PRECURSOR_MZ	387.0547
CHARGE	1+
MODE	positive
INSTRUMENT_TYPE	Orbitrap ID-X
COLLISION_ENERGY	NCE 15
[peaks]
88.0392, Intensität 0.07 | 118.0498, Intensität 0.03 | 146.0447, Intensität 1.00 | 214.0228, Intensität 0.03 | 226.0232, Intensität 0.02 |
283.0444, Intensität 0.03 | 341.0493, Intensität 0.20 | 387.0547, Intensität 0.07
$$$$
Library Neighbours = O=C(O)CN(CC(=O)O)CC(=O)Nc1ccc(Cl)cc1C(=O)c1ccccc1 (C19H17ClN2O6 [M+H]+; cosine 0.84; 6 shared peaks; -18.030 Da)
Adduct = [M+H]+
Formula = C15H19BrN2O5
Precursor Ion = C15H20BrN2O5+
Name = Mebrofenin
Smiles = Cc1cc(C)c(NC(=O)CN(CC(=O)O)CC(=O)O)c(C)c1Br
